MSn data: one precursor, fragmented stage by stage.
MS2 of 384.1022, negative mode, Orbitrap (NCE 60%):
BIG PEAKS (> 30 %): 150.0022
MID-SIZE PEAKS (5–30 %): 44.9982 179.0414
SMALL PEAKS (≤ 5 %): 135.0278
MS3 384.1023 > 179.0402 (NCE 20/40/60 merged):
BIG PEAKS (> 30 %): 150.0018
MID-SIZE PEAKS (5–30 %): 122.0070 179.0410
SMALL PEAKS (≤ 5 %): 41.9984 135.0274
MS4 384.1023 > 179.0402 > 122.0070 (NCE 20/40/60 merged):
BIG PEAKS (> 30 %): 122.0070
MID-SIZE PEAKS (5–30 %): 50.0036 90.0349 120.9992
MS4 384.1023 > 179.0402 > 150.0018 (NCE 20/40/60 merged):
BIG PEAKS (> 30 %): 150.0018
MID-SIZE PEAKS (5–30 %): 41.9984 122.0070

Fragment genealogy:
C19H18N3O4S- -(C10H9N2O3)-> C9H9NOS- -(C3H5O)-> C6H4NS-
C19H18N3O4S- -(C10H9N2O3)-> C9H9NOS- -(C2H5)-> C7H4NOS-
Question: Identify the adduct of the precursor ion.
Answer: [M+HCOO]-
Question: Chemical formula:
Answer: C18H17N3O2S
Question: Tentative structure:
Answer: CCC(=O)Nc1ccc(SCc2nnc(-c3ccccc3)o2)cc1
Question: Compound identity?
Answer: N-(4-{[(5-PHENYL-1,3,4-OXADIAZOL-2-YL)METHYL]SULFANYL}PHENYL)PROPANAMIDE
